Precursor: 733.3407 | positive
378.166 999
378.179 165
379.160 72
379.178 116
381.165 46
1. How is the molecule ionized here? [2M+Na]+
2. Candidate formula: C17H21N7O2
3. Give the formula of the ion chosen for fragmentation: C34H42N14NaO4+
4. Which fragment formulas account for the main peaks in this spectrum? 378.166 C17H21N7NaO2+
5. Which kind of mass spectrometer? Bruker timsTOF Pro 2
6. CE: 40 eV
7. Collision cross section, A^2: 275.9
